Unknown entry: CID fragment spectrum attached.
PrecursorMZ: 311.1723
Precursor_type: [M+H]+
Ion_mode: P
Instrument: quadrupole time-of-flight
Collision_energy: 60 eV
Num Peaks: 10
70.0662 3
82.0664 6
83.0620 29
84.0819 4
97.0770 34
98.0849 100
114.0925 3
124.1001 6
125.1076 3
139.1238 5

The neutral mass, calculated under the [M+H]+ assumption, is 311.1723 - 1.0073 = 310.1650 Da.
Taking C14H22N4O4 from the 23 candidates at 10 ppm (+3.0 ppm error, RDBE 6).
Consistent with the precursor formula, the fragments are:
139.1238 C8H15N2+, loss of C6H8N2O4
124.1001 C7H12N2+, loss of C7H11N2O4
98.0849 C5H10N2+, loss of C9H13N2O4
97.0770 C5H9N2+, loss of C9H14N2O4
84.0819 C5H10N+, loss of C9H13N3O4
83.0620 C4H7N2+, loss of C10H16N2O4
82.0664 C5H8N+, loss of C9H15N3O4
Output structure CCC(C(=O)O)N1CCN(CC(=O)Nc2cc(C)on2)CC1, formula C14H22N4O4.
